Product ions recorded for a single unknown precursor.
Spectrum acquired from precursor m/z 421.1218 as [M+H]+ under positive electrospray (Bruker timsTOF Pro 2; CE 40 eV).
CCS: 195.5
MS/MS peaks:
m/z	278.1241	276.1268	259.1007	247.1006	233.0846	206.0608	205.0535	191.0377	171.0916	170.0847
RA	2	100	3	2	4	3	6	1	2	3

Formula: C18H21ClN6O2S
Groups: sulfonamide, benzene ring, pyrazole, aryl chloride
Smiles: Cn1nncc1S(=O)(=O)N1Cc2cnn(-c3ccccc3Cl)c2CC(C)(C)C1
